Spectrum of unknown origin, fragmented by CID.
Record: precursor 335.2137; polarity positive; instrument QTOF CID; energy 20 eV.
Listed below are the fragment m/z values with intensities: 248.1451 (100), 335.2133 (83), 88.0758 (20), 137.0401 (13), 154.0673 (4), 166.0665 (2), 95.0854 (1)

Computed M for [M+H]+: 335.2137 - 1.0073 = 334.2064
Mass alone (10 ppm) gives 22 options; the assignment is C19H27FN2O2, error +2.3 ppm, RDBE 7.
Main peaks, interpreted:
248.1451 C15H19FNO+, loss of morpholine (C4H9NO)
154.0673 C8H9FNO+, loss of C11H19NO
137.0401 C8H6FO+, loss of C11H22N2O
88.0758 C4H10NO+, loss of C15H18FNO
Fragment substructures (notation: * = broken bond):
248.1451 *C1(CNC(=O)c2ccc(C)c(F)c2)CCCCC1
154.0673 *NC(=O)c1ccc(C)c(F)c1
137.0401 *C(=O)c1ccc(C)c(F)c1
88.0758 *N1CCOCC1
ID: Cc1ccc(C(=O)NCC2(N3CCOCC3)CCCCC2)cc1F  FORMULA: C19H27FN2O2
